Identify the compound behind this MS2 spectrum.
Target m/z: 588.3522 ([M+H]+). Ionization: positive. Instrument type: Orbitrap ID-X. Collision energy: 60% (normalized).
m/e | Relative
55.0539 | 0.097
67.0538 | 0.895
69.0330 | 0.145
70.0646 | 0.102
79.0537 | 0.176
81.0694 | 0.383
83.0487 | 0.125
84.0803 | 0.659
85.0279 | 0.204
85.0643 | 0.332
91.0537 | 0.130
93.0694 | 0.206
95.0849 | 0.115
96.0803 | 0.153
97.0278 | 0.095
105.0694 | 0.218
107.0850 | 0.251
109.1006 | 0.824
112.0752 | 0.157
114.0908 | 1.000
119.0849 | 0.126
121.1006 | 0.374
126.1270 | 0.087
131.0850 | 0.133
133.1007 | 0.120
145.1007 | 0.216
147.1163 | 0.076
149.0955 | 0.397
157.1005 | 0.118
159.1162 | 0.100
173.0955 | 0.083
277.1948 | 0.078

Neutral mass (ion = [M+H]+): 588.3522 - 1.0073 = 587.3449 Da.
The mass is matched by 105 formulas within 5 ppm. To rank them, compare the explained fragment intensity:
C32H44F3N5O2 +0.4 ppm, 100%
C27H50FN7O2S2 -0.4 ppm, 100%
C26H46FN7O7 +1.1 ppm, 100%
C33H49NO8 -1.5 ppm, 100%
C29H45F4N5O3 -1.6 ppm, 100%
Parsimony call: C33H49NO8 (-1.5 ppm, RDBE 10) beats C32H44F3N5O2, which covers the fragments equally but needs more heteroatom kinds.
Explained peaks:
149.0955 C10H13O+, loss of C23H37NO7
114.0908 C6H12NO+, loss of C27H38O7
109.1006 C8H13+, loss of C25H37NO8
84.0803 C5H10N+, loss of C28H40O8; tetrahydropyridinium (piperidine type)
67.0538 C5H7+, loss of C28H43NO8
What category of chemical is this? Steroids and steroid derivatives
Source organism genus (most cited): Veratrum
Result: Pseudojervine | C33H49NO8 | CC1=C2C(=O)C3C(CC=C4CC(OC5OC(CO)C(O)C(O)C5O)CCC43C)C2CCC12OC1CC(C)CNC1C2C
